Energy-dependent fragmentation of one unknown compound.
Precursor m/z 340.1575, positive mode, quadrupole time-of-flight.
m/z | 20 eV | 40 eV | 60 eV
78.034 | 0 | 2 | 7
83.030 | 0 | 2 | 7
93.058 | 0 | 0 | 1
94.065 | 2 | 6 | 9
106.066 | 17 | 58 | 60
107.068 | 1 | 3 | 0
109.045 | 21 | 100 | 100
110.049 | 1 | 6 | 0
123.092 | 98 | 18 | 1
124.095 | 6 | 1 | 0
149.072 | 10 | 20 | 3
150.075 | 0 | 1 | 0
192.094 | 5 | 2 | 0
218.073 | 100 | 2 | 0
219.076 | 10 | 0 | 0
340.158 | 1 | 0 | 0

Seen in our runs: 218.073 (C11H9FN3O+) tops the low-energy scan, 109.045 (C7H6F+) tops the high-energy scan.
1. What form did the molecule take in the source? [M+H]+
2. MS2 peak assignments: 218.073 C11H9FN3O+, 149.072 C8H9N2O+, 123.092 C7H11N2+, 109.045 C7H6F+, 106.066 C7H8N+
3. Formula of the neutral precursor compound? C18H18FN5O
4. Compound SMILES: O=C(NCCc1ccccn1)Nc1ccnn1Cc1ccccc1F
